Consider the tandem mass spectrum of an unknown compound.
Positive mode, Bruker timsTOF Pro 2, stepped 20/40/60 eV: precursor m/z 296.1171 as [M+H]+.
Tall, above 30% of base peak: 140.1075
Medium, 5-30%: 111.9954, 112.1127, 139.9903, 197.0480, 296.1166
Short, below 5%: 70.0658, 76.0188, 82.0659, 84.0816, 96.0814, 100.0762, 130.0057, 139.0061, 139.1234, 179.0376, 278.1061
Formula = C14H18ClN3O2
Smiles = C1(=O)CCCCN1C(C)CNC(=O)c1ccc(Cl)cn1
